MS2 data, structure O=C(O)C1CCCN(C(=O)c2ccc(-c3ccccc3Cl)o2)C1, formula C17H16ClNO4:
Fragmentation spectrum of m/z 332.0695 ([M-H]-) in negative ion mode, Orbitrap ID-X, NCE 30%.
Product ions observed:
peak,mass,Relative [%]
1,41.0028,11
2,177.0105,100
3,221.0004,4
4,288.0790,19
5,332.0689,6
